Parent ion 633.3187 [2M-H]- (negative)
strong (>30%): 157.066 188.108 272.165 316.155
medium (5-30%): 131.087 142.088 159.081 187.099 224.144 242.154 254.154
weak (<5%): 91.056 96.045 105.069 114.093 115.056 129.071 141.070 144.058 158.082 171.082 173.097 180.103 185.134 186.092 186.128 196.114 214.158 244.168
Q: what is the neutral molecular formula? C18H23NO4
Q: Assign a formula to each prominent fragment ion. 316.155 C18H22NO4-, 272.165 C17H22NO2-, 242.154 C16H20NO-, 224.144 C16H18N-, 188.108 C12H14NO-, 159.081 C11H11O-, 157.066 C11H9O-, 131.087 C10H11-
Inferred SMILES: Cc1ccccc1C1CC1C(=O)N(CC(=O)O)C1CCOCC1
MS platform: Bruker timsTOF Pro 2
Which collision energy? 60 eV
CCS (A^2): 251.4
